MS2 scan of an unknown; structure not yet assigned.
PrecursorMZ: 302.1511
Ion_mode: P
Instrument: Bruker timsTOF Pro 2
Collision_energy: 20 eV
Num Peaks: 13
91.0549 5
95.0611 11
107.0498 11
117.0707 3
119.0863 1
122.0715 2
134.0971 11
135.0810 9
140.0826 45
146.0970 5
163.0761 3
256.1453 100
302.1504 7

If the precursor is [M+H]+, then M = 302.1511 - 1.0073 = 301.1438 Da.
30 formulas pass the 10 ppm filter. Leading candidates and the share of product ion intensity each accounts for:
C13H20FN3O4 +0.1 ppm, 100%
C16H19N3O3 +3.9 ppm, 100%
C10H20N7O2P +7.4 ppm, 100%
C9H16FN9O2 +9.0 ppm, 100%
Tied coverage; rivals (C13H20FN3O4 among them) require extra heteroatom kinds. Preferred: C16H19N3O3, +3.9 ppm, RDBE 9.
Fragment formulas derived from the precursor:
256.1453 C15H18N3O+, loss of formic acid (or H2O + CO) (CH2O2)
140.0826 C6H10N3O+, loss of C10H10O2
135.0810 C9H11O+, loss of C7H9N3O2
134.0971 C9H12N+, loss of C7H8N2O3
107.0498 C7H7O+, loss of C9H13N3O2
95.0611 C5H7N2+, loss of C11H13NO3
91.0549 C7H7+, loss of C9H13N3O3
Fragment-to-structure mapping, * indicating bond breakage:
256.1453 *C(CC)(NC(=O)Cn1cc(C)cn1)c1ccccc1
140.0826 *NC(=O)Cn1cc(C)cn1
134.0971 *NC(*)(CC)c1ccccc1
95.0611 *Cn1cc(C)cn1
Annotation: Cc1cnn(CC(=O)NC(CC)(C(=O)O)c2ccccc2)c1, C16H19N3O3
